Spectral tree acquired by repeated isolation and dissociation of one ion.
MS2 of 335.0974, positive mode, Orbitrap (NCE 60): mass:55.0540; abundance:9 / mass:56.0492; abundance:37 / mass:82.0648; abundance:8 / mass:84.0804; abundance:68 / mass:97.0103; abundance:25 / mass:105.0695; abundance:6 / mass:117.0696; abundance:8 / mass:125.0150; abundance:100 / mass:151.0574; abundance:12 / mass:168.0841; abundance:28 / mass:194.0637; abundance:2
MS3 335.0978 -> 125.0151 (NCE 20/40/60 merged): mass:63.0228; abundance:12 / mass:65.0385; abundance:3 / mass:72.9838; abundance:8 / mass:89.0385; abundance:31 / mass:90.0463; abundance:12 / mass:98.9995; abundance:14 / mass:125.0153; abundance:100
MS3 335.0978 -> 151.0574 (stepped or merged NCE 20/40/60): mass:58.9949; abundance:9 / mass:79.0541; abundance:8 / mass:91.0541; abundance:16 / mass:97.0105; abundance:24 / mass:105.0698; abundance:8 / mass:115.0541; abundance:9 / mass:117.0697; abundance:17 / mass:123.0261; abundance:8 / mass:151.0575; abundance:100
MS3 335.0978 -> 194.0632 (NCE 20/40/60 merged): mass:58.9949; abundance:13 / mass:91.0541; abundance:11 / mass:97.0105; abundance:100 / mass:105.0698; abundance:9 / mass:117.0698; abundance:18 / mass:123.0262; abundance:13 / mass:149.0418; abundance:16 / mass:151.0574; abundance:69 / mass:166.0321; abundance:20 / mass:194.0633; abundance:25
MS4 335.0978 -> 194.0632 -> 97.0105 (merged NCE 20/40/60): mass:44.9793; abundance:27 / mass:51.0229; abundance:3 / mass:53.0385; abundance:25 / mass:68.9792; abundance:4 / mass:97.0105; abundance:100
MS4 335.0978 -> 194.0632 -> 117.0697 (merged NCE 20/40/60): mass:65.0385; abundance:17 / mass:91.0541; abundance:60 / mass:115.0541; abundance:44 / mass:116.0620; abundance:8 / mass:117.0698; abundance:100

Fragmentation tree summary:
C17H20ClN2OS+ -(C10H14N2OS)-> C7H6Cl+
C17H20ClN2OS+ -(C8H9ClN2O)-> C9H11S+
C17H20ClN2OS+ -(C7H8ClN)-> C10H12NOS+ -(C5H7NO)-> C5H5S+
Q: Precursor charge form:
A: [M+H]+
Q: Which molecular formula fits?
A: C17H19ClN2OS
Q: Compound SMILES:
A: O=C(NCc1ccc(Cl)cc1)N1CCC(c2ccsc2)CC1
